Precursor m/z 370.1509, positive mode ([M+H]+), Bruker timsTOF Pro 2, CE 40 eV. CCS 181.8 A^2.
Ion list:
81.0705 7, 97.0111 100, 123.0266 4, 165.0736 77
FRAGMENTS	165.0736 C10H13S+; 97.0111 C5H5S+; 81.0705 C6H9+
FORMULA	C18H27NO3S2
GROUPS	amide, thiophene
SMILES	CC1(C)CCN(C(=O)C2(c3cccs3)CCCCC2)CCS1(=O)=O
